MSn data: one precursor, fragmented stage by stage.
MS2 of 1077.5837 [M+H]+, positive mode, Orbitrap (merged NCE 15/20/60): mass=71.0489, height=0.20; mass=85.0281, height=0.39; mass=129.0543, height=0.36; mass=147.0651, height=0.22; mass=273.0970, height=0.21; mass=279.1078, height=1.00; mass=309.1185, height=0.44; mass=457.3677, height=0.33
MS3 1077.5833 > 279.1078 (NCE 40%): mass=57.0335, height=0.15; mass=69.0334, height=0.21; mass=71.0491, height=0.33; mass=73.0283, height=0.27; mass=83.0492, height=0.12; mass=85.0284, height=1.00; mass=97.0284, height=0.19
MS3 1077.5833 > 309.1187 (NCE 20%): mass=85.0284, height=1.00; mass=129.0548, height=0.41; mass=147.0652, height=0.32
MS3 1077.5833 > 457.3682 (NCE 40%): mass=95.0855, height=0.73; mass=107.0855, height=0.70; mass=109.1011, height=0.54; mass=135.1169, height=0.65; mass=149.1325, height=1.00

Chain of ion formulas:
C53H89O22+ -(C42H70O14)-> C11H19O8+
C53H89O22+ -(C41H68O13)-> C12H21O9+
C53H89O22+ -(C23H40O19)-> C30H49O3+
Formula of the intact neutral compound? C53H88O22. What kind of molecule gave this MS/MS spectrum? Lipids and lipid-like molecules > Prenol lipids > Triterpenoids. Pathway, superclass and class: Terpenoids > Triterpenoids > Oleanane triterpenoids. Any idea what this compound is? ardisicrenoside A. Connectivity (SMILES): CC1OC(OC2C(OC3COC(OC4CCC5(C)C(CCC6(C)C5CCC57OCC8(CCC(C)(CO)CC85)C(O)CC67C)C4(C)C)C(OC4OC(CO)C(O)C(O)C4O)C3O)OC(CO)C(O)C2O)C(O)C(O)C1O.
